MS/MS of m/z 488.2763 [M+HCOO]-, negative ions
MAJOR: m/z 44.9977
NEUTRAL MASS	443.2784
FORMULA	C25H37N3O4
GROUPS	amide, urea, benzene ring, piperidine
SMILES	CCOc1cc2c(cc1CNC(=O)N1CCC(CC(=O)NC3CCCC3)CC1)OC(C)C2
INSTRUMENT	Orbitrap ID-X
COLLISION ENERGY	20% (normalized)
